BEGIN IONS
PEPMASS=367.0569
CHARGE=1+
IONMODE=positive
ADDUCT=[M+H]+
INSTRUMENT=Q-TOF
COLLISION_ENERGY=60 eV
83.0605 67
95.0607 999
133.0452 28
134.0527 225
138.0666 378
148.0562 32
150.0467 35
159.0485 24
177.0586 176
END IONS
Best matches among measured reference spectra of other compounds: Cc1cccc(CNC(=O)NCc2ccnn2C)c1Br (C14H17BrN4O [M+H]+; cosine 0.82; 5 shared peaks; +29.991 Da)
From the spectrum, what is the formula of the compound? C15H16BrFN4O
What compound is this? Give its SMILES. Cn1nccc1CNC(=O)N1CCc2c(Br)ccc(F)c2C1
